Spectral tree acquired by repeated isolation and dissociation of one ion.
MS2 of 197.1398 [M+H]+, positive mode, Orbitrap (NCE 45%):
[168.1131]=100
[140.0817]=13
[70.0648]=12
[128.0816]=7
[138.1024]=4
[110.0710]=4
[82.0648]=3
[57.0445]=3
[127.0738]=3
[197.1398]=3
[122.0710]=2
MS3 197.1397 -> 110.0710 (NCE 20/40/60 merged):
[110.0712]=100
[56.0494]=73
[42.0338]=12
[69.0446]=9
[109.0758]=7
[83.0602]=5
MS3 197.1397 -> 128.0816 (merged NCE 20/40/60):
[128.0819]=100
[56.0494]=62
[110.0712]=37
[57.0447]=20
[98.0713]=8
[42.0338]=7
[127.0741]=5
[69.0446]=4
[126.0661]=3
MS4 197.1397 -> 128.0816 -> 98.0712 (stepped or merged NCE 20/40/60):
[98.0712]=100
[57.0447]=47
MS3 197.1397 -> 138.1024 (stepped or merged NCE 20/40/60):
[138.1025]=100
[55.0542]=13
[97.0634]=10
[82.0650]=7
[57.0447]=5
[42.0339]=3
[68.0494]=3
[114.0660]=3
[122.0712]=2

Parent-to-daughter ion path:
C9H17N4O+ -(C4H9NO)-> C5H8N3+
C9H17N4O+ -(C4H7N)-> C5H10N3O+ -(CH2O)-> C4H8N3+
C9H17N4O+ -(C2H5NO)-> C7H12N3+
Formula: C9H16N4O
Smiles: Cn1c(CO)nnc1C1CCCNC1
